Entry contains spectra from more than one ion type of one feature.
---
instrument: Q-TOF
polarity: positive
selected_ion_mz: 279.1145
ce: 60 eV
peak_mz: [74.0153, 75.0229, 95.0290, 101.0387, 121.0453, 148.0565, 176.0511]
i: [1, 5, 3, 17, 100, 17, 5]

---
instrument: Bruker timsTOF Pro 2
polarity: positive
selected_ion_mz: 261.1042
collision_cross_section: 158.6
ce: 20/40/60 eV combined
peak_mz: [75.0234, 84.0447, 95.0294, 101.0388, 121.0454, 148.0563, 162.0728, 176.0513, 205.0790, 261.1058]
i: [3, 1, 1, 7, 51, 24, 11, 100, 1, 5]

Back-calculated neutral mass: 278.1072 from 279.1145 as [M+H]+, 278.1075 from 261.1042 as [M+H-H2O]+.
{"formula": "C14H15FN2O3", "fragments": "from the [M+H-H2O]+ precursor, 176.0513 C10H7FNO+; 148.0563 C9H7FN+", "smiles": "Cc1cc(F)cc2[nH]c(C(=O)NCC(C)C(=O)O)cc12"}
